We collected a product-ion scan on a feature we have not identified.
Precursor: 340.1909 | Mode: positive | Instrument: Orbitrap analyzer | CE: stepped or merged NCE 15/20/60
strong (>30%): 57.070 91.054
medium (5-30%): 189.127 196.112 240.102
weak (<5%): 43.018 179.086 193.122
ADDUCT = [M+H]+
NEUTRAL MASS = 339.1834
PRECURSOR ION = C21H26NO3+
DIAGNOSTIC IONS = 91.054 = benzyl/tropylium, 57.070 = butyl cation
FORMULA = C21H25NO3
GROUPS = ketone; carbamate; benzene ring
SMILES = c1ccccc1C(CC(=O)C(C)(C)C)NC(=O)OCc1ccccc1
NAME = benzyl 4,4-dimethyl-3-oxo-1-phenylpentylcarbamate
